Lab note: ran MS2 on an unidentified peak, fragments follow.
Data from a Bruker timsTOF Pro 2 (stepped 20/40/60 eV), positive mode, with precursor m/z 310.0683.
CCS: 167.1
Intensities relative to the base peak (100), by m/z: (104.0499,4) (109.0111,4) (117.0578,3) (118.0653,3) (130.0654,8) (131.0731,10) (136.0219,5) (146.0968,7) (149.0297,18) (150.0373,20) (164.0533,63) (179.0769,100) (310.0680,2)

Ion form [M+H]+; neutral M computed as 310.0683 - 1.0073 = 309.0610.
Formula: C13H15N3O2S2, +1.5 ppm, RDBE 8 (one of 66 candidates at 10 ppm).
Fragment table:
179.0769 C10H13NS+, loss of C3H3N2O2S
164.0533 C9H10NS+, loss of C4H6N2O2S
150.0373 C8H8NS+, loss of C5H8N2O2S
149.0297 C8H7NS+, loss of C5H9N2O2S
146.0968 C10H12N+, loss of C3H4N2O2S2
136.0219 C7H6NS+, loss of C6H10N2O2S
118.0653 C8H8N+, loss of C5H8N2O2S2
117.0578 C8H7N+, loss of C5H9N2O2S2
109.0111 C6H5S+, loss of C7H11N3O2S
Here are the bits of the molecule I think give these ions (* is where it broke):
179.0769 *N1c2ccccc2SC(C)C1C
109.0111 *Sc1ccccc1*
Hence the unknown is CC1Sc2ccccc2N(S(=O)(=O)c2c[nH]cn2)C1C, corresponding to C13H15N3O2S2.
